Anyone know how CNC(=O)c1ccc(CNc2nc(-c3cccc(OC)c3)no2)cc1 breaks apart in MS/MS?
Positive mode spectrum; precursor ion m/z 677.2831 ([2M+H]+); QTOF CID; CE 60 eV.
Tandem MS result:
77.0392   2
89.0397   3
91.0548   3
92.0247   2
107.0506   4
120.0816   7
148.0761   14
149.0713   100
160.0396   17
191.0821   61
